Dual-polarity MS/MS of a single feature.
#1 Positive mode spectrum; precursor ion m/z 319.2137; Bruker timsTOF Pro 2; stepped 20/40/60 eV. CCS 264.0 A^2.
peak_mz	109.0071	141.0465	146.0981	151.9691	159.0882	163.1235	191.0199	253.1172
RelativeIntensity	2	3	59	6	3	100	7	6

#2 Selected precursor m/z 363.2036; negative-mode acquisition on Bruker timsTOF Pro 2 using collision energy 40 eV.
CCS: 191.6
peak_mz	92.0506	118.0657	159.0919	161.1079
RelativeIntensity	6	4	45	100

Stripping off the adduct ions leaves 318.2064 from 319.2137 as [M+H]+, 318.2054 from 363.2036 as [M+HCOO]-.
FORMULA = C17H26N4O2
FRAGMENTS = from the [M+HCOO]- precursor, 161.1079 C10H13N2-, 159.0919 C10H11N2-, 118.0657 C8H8N-, 92.0506 C6H6N-
SMILES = CC(C)C(=O)NCCNC(=O)N1CCC(Nc2ccccc2)C1
